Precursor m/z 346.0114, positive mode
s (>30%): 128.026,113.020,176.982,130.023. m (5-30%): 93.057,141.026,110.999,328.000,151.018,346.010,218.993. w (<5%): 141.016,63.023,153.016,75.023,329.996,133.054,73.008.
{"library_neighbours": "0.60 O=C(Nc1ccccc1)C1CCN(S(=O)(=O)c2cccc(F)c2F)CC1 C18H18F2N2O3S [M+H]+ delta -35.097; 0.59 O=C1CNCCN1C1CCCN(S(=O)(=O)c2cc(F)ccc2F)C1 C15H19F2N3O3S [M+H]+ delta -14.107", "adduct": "[M+H]+", "neutral_mass": "345.0038", "candidate_formulas": "C14H10ClF2NO3S (+0.9 ppm), C8H12ClF4NO5S (-5.7 ppm), C9H10F2NO9P (-5.8 ppm), C11H8FN3O7S (-7.5 ppm); 118 CHNOPSFCl formulas within 10 ppm", "formula": "C14H10ClF2NO3S", "precursor_ion": "C14H11ClF2NO3S+", "groups": "amide; sulfone; benzene ring; aryl fluoride; aryl chloride", "smiles": "O=C(CS(=O)(=O)c1ccc(F)c(F)c1)Nc1cccc(Cl)c1", "instrument": "Bruker timsTOF Pro 2", "collision_energy": "20/40/60 eV combined", "ccs": "171.1"}
